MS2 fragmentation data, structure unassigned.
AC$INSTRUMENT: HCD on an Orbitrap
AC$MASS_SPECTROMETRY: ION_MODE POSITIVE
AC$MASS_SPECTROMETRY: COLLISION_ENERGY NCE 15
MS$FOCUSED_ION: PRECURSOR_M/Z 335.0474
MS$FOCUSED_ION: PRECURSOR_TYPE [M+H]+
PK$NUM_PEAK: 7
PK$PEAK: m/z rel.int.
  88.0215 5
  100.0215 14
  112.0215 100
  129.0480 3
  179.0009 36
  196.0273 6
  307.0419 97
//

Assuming [M+H]+, what neutral mass results? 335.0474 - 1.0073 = 334.0401 Da.
Elemental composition C13H11ClN6OS (-0.7 ppm, RDBE 11), picked from 58 formulas within 5 ppm.
Candidate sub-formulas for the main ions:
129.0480 C5H9N2S+, loss of C8H3ClN4O
112.0215 C5H6NS+, loss of C8H6ClN5O
100.0215 C4H6NS+, loss of C9H6ClN5O
Best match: C(NC(=O)c1ccc(-n2cnnn2)cc1Cl)c1cnc(C)s1 [C13H11ClN6OS]
